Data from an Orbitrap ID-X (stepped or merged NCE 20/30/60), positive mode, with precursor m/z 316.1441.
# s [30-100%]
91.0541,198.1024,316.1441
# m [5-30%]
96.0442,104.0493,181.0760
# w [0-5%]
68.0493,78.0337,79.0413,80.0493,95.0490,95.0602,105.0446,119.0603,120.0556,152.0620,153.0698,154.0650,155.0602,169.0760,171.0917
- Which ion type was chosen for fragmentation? [M+H]+
- List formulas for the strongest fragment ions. 198.1024 C12H12N3+, 181.0760 C12H9N2+, 104.0493 C7H6N+, 91.0541 C7H7+, 80.0493 C5H6N+
- Ion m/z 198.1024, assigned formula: C12H12N3+
- Identify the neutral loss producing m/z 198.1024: C8H6O
- Do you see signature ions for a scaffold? 91.0541 = benzyl/tropylium
- Neutral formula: C20H17N3O
- Give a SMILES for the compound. O=C(Cc1ccccc1)NN=C(c1ccccc1)c1cccnc1
